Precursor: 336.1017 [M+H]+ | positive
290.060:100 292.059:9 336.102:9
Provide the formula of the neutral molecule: C15H17N3O4S. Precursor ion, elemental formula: C15H18N3O4S+. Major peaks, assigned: 290.060 C13H12N3O3S+. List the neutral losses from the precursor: C2H6O (ethanol) to 290.060. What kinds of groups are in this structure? ester, amide, thiophene. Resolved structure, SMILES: CCOC(=O)c1c(NC(=O)c2ccc(=O)n(C)n2)sc(C)c1C. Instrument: Bruker timsTOF Pro 2. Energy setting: 20 eV. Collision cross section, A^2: 184.5.
